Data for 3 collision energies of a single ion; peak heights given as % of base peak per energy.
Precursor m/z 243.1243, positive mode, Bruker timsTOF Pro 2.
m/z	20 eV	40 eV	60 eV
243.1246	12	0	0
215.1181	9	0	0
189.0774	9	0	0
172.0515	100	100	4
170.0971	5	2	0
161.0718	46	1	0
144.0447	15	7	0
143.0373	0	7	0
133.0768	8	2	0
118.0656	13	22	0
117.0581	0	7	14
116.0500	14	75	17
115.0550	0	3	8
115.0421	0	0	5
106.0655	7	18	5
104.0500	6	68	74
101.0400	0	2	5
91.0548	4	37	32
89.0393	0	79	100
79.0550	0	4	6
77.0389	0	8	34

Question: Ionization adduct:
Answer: [M+H]+
Question: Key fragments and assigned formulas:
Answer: 172.0515 C9H6N3O+, 77.0389 C6H5+
Question: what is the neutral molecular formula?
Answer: C13H14N4O
Question: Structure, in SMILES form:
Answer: O=C(NCC1CC1)c1nn[nH]c1-c1ccccc1
